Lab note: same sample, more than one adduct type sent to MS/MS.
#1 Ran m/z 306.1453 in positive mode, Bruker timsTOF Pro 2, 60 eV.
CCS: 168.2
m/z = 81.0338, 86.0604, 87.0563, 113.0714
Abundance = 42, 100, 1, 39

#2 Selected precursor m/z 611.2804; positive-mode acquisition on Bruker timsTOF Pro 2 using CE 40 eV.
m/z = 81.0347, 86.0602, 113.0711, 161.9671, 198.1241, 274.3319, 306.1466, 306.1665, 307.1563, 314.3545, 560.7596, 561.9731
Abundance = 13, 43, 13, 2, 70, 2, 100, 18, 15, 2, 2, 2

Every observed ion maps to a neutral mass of 305.1380 from 306.1453 as [M+H]+; 305.1366 from 611.2804 as [2M+H]+.
FORMULA: C15H19N3O4
FRAGMENTS: from the [M+H]+ precursor, 113.0714 C5H9N2O+, 86.0604 C4H8NO+, 81.0338 C5H5O+
SMILES: o1c(C(C)C)nnc1C1COCCN1C(=O)Cc1ccoc1
